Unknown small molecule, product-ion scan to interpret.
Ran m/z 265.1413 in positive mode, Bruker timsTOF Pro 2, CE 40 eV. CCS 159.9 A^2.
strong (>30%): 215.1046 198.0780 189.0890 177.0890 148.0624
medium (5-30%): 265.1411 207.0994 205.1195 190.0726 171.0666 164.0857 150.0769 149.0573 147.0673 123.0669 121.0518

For [M+H]+ the neutral molecule weighs 265.1413 - 1.0073 = 264.1340.
14 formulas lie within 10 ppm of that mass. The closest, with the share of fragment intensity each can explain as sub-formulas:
C13H19F3O2 +1.2 ppm, 35%
C11H16N6O2 +2.1 ppm, 60%
C6H16F4N6O +7.0 ppm, 23%
m/z 148.0624 -> C6H6N5+ (from C11H16N6O2); no match within C13H19F3O2.
The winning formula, C11H16N6O2, shows a +2.1 ppm deviation and RDBE 7.
Which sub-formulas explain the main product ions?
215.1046 C10H11N6+, loss of CH6O2
207.0994 C8H11N6O+, loss of C3H6O
205.1195 C9H13N6+, loss of C2H4O2
198.0780 C10H8N5+, loss of CH9NO2
190.0726 C8H8N5O+, loss of C3H9NO
189.0890 C8H9N6+, loss of C3H8O2
177.0890 C7H9N6+, loss of C4H8O2
149.0573 C5H5N6+, loss of C6H12O2
148.0624 C6H6N5+, loss of C5H11NO2
Which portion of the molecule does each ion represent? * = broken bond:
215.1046 *C1CN(c2nc(N)nc3c2cnn3C)CC1*
207.0994 *C(O)CN(*)c1nc(N)nc2c1cnn2C
189.0890 *CN(C*)c1nc(N)nc2c1cnn2C
148.0624 *c1nc(N)nc2c1cnn2C
Answer: C11H16N6O2, COC1CN(c2nc(N)nc3c2cnn3C)CC1O
